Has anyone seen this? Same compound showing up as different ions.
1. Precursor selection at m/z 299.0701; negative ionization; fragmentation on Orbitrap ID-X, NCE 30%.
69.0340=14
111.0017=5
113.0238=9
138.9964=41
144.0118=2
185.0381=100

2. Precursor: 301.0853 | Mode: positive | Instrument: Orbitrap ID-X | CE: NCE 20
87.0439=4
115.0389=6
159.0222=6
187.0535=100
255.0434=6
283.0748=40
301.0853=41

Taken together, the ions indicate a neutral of 300.0774 from 299.0701 as [M-H]-; 300.0780 from 301.0853 as [M+H]+.
Formula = C12H16N2O5S
Fragments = from the [M-H]- precursor, 185.0381 C7H9N2O2S-; 138.9964 C5H3N2OS-; 113.0238 C5H5O3-; 111.0017 C4H3N2S-; 69.0340 C4H5O-
Smiles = O=C(CCCC(=O)O)Nc1nc(C)c(C(=O)OCC)s1
Name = 5-{[5-(ethoxycarbonyl)-4-methyl-1,3-thiazol-2-yl]amino}-5-oxopentanoic acid
